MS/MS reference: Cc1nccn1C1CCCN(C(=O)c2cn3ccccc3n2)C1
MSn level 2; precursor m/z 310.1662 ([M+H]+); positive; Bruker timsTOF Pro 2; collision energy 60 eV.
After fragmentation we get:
- STRONG [>30%]: 90.0340 [C6H4N+] 117.0452 [C7H5N2+] 145.0404 [C8H5N2O+]
Ion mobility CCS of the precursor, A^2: 174.5
